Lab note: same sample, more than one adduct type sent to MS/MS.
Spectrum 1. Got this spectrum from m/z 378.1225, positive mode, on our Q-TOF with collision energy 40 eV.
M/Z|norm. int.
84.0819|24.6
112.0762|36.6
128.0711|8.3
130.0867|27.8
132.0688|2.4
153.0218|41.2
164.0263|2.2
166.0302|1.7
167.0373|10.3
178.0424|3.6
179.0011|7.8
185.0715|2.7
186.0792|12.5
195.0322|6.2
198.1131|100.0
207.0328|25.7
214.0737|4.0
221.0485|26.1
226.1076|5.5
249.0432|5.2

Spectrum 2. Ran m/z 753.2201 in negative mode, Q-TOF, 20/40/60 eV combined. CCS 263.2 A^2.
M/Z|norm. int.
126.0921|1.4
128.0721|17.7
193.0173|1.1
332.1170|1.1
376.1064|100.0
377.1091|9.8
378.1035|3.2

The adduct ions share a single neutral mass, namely 377.1152 from 378.1225 as [M+H]+; 377.1137 from 753.2201 as [2M-H]-.
Based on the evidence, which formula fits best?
C18H20ClN3O4
Peak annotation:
from the [2M-H]- precursor, 376.1064 C18H19ClN3O4-, 128.0721 C6H10NO2-
Give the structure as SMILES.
O=C(O)C1CCCN(C(=O)CCCc2nc(-c3ccc(Cl)cc3)no2)C1
What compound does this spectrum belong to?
1-{4-[3-(4-chlorophenyl)-1,2,4-oxadiazol-5-yl]butanoyl}piperidine-3-carboxylic acid
